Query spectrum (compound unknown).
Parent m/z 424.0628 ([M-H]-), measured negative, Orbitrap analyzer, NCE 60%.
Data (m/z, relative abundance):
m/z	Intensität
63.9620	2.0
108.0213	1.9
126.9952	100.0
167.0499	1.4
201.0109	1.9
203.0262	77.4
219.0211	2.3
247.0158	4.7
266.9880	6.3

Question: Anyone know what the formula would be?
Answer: C19H20ClNO6S
Question: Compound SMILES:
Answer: O=C(NO)C1(CS(=O)(=O)c2ccc(Oc3ccc(Cl)cc3)cc2)CCOCC1
